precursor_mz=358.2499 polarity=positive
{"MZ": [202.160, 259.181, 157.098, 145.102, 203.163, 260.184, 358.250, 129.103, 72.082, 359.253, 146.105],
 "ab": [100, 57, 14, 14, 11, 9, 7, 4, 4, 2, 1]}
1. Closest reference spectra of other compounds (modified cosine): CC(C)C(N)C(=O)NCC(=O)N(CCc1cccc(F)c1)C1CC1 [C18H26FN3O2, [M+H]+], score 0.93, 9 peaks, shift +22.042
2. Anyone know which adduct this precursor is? [M+H]+
3. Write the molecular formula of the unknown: C21H31N3O2
4. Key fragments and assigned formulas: 259.181 C16H23N2O+, 202.160 C14H20N+, 157.098 C7H13N2O2+, 145.102 C11H13+, 129.103 C6H13N2O+, 72.082 C4H10N+
5. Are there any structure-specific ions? 72.082 = valine immonium
6. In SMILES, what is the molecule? Cc1ccccc1C1CC(N(C(=O)CNC(=O)C(N)C(C)C)C2CC2)C1
7. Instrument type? Bruker timsTOF Pro 2
8. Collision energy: 20 eV
9. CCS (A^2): 186.8
